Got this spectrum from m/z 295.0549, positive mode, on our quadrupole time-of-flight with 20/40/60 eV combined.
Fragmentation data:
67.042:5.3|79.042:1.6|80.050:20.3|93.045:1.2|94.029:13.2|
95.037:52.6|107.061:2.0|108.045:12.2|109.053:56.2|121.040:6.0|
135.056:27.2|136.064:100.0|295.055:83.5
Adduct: [M+H]+
Fragments: 94.029 C5H4NO+, 80.050 C5H6N+, 67.042 C4H5N+
Formula: C13H11FN2O3S
Rdbe: 9
Groups: aniline nitrogen; sulfonamide; benzene ring; pyridine; aryl fluoride
Smiles: O=S(=O)(c1ccccc1F)N1CCOc2ncccc21
